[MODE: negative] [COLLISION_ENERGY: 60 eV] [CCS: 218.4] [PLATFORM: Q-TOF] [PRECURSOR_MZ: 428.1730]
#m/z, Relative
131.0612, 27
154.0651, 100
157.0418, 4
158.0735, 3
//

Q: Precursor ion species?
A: [M+HCOO]-
Q: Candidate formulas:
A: C23H21N5O (+0.5 ppm), C17H25F4NO4 (+7.4 ppm), C15H27F6NOS (+7.9 ppm); 66 CHNOPSFCl formulas within 10 ppm
Q: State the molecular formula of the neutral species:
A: C23H21N5O
Q: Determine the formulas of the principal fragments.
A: 154.0651 C11H8N-; 131.0612 C8H7N2-
Q: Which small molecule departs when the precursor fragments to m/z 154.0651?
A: C13H14N4O3
Q: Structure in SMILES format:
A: c1nn(-c2ccccc2)cc1NC(=O)NC(C)c1ccc(-c2ccncc2)cc1
